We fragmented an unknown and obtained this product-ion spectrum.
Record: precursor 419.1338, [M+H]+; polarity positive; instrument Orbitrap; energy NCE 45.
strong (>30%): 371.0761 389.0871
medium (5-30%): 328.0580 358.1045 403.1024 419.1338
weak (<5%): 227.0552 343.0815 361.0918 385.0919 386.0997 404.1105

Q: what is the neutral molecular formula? C21H22O9. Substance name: Gardenin A. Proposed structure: COc1cc(-c2cc(=O)c3c(O)c(OC)c(OC)c(OC)c3o2)cc(OC)c1OC.
